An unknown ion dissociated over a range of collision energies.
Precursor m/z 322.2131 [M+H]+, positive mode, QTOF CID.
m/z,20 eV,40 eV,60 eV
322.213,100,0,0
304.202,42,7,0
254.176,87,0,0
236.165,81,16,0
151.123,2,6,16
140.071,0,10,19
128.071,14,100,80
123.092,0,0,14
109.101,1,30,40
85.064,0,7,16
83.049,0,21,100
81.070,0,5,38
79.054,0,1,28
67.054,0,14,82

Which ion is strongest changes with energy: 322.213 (C17H28N3O3+) at the low end, 83.049 (C5H7O+) at the high end.
Which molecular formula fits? C17H27N3O3
Report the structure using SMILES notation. O=C(NCC1(O)CCCCCC1)C1OCCC1Cn1ccnc1
